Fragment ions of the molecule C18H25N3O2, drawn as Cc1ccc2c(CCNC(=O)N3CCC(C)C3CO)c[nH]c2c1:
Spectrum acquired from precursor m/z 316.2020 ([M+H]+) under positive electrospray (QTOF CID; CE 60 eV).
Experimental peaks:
|peak|m/z|Relative [%]|Annotation|
|---|---|---|---|
|1|81.0704|7|C6H9+|
|2|98.0969|7|C6H12N+|
|3|115.0547|7|C9H7+|
|4|116.0618|6||
|5|116.1076|6|C6H14NO+|
|6|117.0583|6|C8H7N+|
|7|131.0735|5|C9H9N+|
|8|142.0664|7|C10H8N+|
|9|143.0737|100|C10H9N+|
|10|157.0894|9|C11H11N+|
|11|158.0972|40|C11H12N+|
